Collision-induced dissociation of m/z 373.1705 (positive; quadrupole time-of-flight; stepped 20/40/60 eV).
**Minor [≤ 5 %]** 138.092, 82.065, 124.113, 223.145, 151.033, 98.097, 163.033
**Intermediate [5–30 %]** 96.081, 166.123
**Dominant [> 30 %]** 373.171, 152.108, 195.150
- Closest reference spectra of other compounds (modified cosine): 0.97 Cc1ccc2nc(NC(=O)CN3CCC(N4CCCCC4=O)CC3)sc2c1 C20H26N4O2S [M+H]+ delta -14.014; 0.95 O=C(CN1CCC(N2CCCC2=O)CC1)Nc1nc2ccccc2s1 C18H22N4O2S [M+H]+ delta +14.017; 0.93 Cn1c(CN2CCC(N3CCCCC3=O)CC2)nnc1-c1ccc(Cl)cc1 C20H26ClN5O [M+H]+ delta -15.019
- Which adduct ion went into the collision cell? [M+H]+
- State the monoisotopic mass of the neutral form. 372.1620
- What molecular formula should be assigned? C19H24N4O2S
- Precursor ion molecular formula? C19H25N4O2S+
- Give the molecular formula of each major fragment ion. 195.150 C11H19N2O+, 152.108 C9H14NO+, 96.081 C6H10N+
- Which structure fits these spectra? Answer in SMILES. O=C(CN1CCC(N2CCCCC2=O)CC1)Nc1nc2ccccc2s1
